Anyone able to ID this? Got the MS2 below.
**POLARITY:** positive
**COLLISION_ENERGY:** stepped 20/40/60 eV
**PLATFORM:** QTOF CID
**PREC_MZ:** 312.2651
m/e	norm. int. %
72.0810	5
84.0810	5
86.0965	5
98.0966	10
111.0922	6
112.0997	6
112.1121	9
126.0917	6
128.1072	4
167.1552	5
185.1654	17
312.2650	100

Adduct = [M+H]+
Diagnostic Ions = 84.0810 = tetrahydropyridinium (piperidine type)
Formula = C17H33N3O2
Groups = amide, alcohol, tertiary amine, piperidine
Smiles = CC1CCCN(C(=O)CN2CCCN(CC(C)(C)O)CC2)C1
Name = 2-[4-(2-hydroxy-2-methylpropyl)-1,4-diazepan-1-yl]-1-(3-methylpiperidin-1-yl)ethan-1-one
